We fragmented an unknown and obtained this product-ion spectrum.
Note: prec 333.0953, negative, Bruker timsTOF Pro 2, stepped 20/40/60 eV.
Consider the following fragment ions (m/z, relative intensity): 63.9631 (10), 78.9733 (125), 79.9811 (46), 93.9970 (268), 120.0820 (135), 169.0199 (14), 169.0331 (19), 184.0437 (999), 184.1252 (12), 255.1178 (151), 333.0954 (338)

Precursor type [M-H]-; M(neutral) = 333.0953 + 1.0073 = 334.1026 Da.
Mass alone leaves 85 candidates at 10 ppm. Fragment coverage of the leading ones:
C11H16F2N6O2S +0.7 ppm, 100%
C12H20FN4O2PS -0.9 ppm, 100%
C13H22N2O4S2 +1.4 ppm, 99%
Tied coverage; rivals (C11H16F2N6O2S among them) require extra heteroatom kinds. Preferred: C13H22N2O4S2, +1.4 ppm, RDBE 4.
The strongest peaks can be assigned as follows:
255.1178 C12H19N2O2S-, loss of CH2O2S
184.0437 C8H10NO2S-, loss of C5H11NO2S
93.9970 CH4NO2S-, loss of C12H17NO2S
79.9811 H2NO2S-, loss of C13H19NO2S
78.9733 HNO2S-, loss of C13H20NO2S
Substructures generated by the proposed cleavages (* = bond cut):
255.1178 *NC(C)(C)CNS(=O)(=O)c1ccc(CC)cc1
184.0437 *NS(=O)(=O)c1ccc(CC)cc1
93.9970 *NS(C)(=O)=O
In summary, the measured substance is C(C)c1ccc(S(=O)(=O)NCC(C)(C)NS(C)(=O)=O)cc1, of composition C13H22N2O4S2.
